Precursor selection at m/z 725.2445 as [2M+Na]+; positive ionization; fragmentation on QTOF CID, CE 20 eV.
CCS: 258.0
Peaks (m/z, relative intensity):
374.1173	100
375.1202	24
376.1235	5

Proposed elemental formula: C21H18FNO3.
